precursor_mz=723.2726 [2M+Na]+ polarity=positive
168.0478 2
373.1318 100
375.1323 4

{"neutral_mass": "350.1413", "formula": "C16H22N4O3S", "groups": "amide, methoxy, pyrrolidine, thiazole", "smiles": "COC1CC(c2nc(C)no2)N(C(=O)c2csc(CC(C)C)n2)C1", "instrument": "Bruker timsTOF Pro 2", "collision_energy": "60 eV", "ccs": "264.6"}
